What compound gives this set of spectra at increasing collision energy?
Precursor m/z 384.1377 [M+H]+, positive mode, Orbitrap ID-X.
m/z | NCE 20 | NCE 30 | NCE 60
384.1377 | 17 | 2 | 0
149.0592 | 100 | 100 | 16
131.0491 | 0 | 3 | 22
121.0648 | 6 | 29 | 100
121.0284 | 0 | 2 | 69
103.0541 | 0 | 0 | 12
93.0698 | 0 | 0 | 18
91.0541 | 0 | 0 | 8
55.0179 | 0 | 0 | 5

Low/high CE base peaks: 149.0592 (C9H9O2+) / 121.0648 (C8H9O+).
Annotate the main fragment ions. 149.0592 C9H9O2+; 131.0491 C9H7O+; 121.0648 C8H9O+; 121.0284 C7H5O2+; 103.0541 C8H7+; 93.0698 C7H9+
Assigned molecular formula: C20H21N3O3S
Propose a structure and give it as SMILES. CCOc1ccccc1C(=O)N1CCC(c2nnc(-c3ccsc3)o2)CC1
